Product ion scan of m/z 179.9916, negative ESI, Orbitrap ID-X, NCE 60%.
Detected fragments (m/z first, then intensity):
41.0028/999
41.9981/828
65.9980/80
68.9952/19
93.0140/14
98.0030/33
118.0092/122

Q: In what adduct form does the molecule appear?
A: [M-H]-
Q: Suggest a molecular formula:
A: C5H2F3NO3
Q: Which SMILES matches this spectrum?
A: O=C(O)c1cc(C(F)(F)F)no1
